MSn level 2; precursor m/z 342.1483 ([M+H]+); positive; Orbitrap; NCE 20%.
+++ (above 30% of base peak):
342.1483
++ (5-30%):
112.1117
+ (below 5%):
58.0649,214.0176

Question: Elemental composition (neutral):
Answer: C15H23N3O4S
Question: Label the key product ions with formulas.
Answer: 112.1117 C7H14N+
Question: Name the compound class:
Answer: Benzenoids > Benzene and substituted derivatives > Benzenesulfonamides
Question: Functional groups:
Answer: amide; methoxy; tertiary amine; sulfonamide; benzene ring; pyrrolidine
Question: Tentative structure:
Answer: CCN1CCCC1CNC(=O)c1cc(S(N)(=O)=O)ccc1OC
Question: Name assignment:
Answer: Levosulpiride
